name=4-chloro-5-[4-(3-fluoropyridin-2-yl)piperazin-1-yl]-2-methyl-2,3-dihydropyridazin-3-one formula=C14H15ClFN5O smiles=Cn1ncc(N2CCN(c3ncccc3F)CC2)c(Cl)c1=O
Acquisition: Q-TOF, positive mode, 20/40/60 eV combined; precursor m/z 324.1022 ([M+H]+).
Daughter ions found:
M/Z;RA;assignment
324.103;100;C14H16ClFN5O+
288.126;8;C14H15FN5O+
186.043;24;C7H9ClN3O+
165.083;43;C9H10FN2+
163.067;3;C9H8FN2+
158.025;10;
150.061;8;
149.052;3;C8H6FN2+
145.077;8;
139.067;73;C7H8FN2+
137.052;7;C7H6FN2+
125.051;3;C6H6FN2+
123.036;6;C6H4FN2+
119.061;4;C7H7N2+
113.051;7;C5H6FN2+
112.056;7;
96.025;36;C5H3FN+
76.019;5;C5H2N+
